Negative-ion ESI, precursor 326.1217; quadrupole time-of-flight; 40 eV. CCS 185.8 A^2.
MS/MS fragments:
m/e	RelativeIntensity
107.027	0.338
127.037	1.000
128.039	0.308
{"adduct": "[M-H]-", "candidate_formulas": "C16H19F2NO4 (+2.3 ppm), C14H16F3N5O (-5.3 ppm), C11H17F4N5O2 (-8.7 ppm); 46 CHNOPSFCl formulas within 10 ppm", "formula": "C16H19F2NO4", "fragments": "127.037 C7H5F2-", "groups": "carboxylic acid, amide, benzene ring, aryl fluoride", "smiles": "Cc1cc(F)c(C(=O)N(CCC(=O)O)CC2CCCO2)cc1F"}
